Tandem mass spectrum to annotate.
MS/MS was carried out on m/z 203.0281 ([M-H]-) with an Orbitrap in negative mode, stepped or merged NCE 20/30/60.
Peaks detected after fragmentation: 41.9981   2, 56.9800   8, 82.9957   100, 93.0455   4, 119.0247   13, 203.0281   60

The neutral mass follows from [M-H]- as 203.0281 + 1.0073 = 204.0354 Da.
Considering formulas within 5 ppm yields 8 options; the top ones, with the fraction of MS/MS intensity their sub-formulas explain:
C10H8N2OS -1.8 ppm, 100%
C4H7F3N2O4 -2.0 ppm, 80%
C7H6F2N2O3 +3.6 ppm, 94%
C5H8F4N2S +4.6 ppm, 85%
C10H8N2OS was retained as the molecular formula: -1.8 ppm, RDBE 8, best fragment agreement.
Interpretation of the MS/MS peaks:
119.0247 C6H3N2O-, loss of C4H4S
93.0455 C5H5N2-, loss of C5H2OS
82.9957 C4H3S-, loss of C6H4N2O
Rough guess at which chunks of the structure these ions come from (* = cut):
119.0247 *C(=O)Nc1cccnc1
93.0455 *Nc1cccnc1
82.9957 *c1cccs1
Compound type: Thiophene carboxylic acids and derivatives
Note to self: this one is O=C(Nc1cccnc1)c1cccs1, C10H8N2OS.
